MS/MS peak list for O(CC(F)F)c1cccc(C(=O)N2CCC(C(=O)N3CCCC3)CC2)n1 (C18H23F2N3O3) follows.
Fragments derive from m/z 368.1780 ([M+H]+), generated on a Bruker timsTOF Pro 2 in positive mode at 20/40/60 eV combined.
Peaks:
m/z 368.179; 100 (C18H24F2N3O3+) | 158.042; 60 (C7H6F2NO+) | 269.111; 24 (C13H15F2N2O2+) | 186.037; 19 (C8H6F2NO2+) | 297.105; 14 (C14H15F2N2O3+) | 94.029; 8 (C5H4NO+) | 215.063; 7 (C9H9F2N2O2+) | 93.021; 6 (C5H3NO+) | 176.053; 4 | 72.081; 3 (C4H10N+) | 165.139; 3.
